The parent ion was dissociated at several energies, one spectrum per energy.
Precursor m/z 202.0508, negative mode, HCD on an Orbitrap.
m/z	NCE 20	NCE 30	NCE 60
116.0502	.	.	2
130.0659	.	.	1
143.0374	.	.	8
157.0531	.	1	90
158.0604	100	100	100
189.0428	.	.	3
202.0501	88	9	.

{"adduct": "[M-H]-", "fragments": "158.0604 C10H8NO-; 157.0531 C10H7NO-", "formula": "C11H9NO3", "smiles": "Cc1cccc2c(=O)c(C(=O)O)c[nH]c12"}
